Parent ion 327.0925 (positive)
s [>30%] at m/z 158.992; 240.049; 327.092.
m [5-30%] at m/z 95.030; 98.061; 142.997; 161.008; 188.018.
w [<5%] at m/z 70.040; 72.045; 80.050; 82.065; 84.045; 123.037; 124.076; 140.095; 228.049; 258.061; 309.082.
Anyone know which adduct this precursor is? [M+H]+
Candidate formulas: C13H15FN4O3S (+1.0 ppm), C18H15ClN2O2 (+9.3 ppm), C10H19FN4O3S2 (-9.3 ppm); 81 CHNOPSFCl formulas within 10 ppm
What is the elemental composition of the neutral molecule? C13H15FN4O3S
Proposed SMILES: O=S(=O)(c1ccc(F)cc1)N1CCC(O)(Cn2ccnn2)C1
Instrument: Bruker timsTOF Pro 2
Collision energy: 20 eV
Collision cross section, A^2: 171.3
